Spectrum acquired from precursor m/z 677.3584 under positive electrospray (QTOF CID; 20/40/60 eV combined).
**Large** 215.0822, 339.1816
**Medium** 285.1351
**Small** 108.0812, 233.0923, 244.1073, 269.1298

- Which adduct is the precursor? [2M+H]+
- What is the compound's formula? C19H22N4O2
- Calculated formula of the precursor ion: C38H45N8O4+
- Which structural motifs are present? amide, methoxy, nitrile, benzene ring, pyrazole
- Assigned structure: COc1ccc(C)cc1-n1ccc(C(=O)N(CCC#N)CC2CC2)n1
